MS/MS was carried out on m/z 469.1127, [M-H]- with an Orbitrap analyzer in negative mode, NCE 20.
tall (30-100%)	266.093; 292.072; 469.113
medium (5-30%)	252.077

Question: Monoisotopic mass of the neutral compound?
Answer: 470.1202
Question: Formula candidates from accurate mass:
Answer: C17H24F6O6S (+0.4 ppm), C23H17F3N4O4 (-0.5 ppm), C28H20ClFN2O2 (+0.5 ppm), C19H24F5N2O2PS (-3.5 ppm), C20H25Cl2FN6S (-4.8 ppm); 198 CHNOPSFCl formulas within 5 ppm
Question: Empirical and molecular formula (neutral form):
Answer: C23H17F3N4O4
Question: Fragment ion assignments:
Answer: 292.072 C16H10N3O3-, 266.093 C15H12N3O2-, 252.077 C14H10N3O2-
Question: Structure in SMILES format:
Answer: O=C(Cn1c(=O)n(Cc2ccccc2)c(=O)c2ncccc21)Nc1ccc(OC(F)(F)F)cc1
